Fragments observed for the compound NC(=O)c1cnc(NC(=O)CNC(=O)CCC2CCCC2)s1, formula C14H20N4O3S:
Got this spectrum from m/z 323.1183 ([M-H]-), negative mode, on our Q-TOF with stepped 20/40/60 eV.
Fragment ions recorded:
#m/z	height [%]
142.008	100
323.118	93
99.003	57
199.029	26
114.997	22
122.036	18
156.024	4
165.042	3
180.103	2
182.003	2
Collision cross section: 182.7
